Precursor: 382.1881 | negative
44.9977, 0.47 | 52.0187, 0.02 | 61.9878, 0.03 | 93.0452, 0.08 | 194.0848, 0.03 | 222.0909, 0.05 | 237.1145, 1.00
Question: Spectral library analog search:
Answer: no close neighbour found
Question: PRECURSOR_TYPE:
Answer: [M+HCOO]-
Question: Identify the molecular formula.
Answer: C19H23N5O
Question: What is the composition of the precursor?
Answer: C20H24N5O3-
Question: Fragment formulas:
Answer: 237.1145 C14H13N4-; 222.0909 C13H10N4-
Question: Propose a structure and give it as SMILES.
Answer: CCCCNC(=O)Cc1c(C)nc2nc(-c3ccccc3)nn2c1C
Question: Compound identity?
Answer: N-BUTYL-2-{5,7-DIMETHYL-2-PHENYL-[1,2,4]TRIAZOLO[1,5-A]PYRIMIDIN-6-YL}ACETAMIDE
Question: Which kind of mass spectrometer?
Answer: Orbitrap ID-X
Question: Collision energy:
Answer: 60% (normalized)
